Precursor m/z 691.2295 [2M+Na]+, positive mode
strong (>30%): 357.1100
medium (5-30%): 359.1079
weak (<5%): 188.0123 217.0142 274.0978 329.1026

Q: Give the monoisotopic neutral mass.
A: 334.1197
Q: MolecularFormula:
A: C16H19ClN4O2
Q: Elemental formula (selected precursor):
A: C32H38Cl2N8NaO4+
Q: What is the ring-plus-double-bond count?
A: 9
Q: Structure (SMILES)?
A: O1CCC(CCC)(NC(=O)c2cn(-c3ccccc3Cl)nn2)C1
Q: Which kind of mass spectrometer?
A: Bruker timsTOF Pro 2
Q: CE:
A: 40 eV
Q: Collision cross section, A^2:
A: 260.1
